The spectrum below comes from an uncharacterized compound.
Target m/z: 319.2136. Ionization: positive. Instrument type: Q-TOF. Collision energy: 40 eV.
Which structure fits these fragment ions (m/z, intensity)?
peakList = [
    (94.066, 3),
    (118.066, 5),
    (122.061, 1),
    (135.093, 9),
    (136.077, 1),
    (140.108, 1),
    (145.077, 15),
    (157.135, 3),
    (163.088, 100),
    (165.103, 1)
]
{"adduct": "[M+H]+", "neutral_mass": "318.2056", "precursor_ion": "C17H27N4O2+", "formula": "C17H26N4O2", "groups": "amide; tertiary amine; piperidine; morpholine; pyrimidine", "smiles": "n1cc(C(=O)N2CCC3OCCN(C)C3C2)c(C(C)C)nc1C", "name": "2-methyl-5-{4-methyl-octahydro-2H-pyrido[4,3-b][1,4]oxazine-6-carbonyl}-4-(propan-2-yl)pyrimidine"}
